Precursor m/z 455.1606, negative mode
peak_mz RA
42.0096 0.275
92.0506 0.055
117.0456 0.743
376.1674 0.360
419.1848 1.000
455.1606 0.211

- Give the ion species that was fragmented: [M+Cl]-
- Formula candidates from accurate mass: C22H24N6O3 (+0.5 ppm), C12H30FN6O7P (+3.4 ppm), C12H31ClFN8O3P (-4.1 ppm); 70 CHNOPSFCl formulas within 5 ppm
- Molecular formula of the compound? C22H24N6O3
- Peak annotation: 419.1848 C22H23N6O3-; 92.0506 C6H6N-
- What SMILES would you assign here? COc1ccc(C2C(C(=O)NCc3nnnn3-c3ccccc3)CCC(=O)N2C)cc1
- Instrument: Orbitrap ID-X, MSn scans merged into one pseudo-MS2
- Collision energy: merged NCE 15/20/40/60
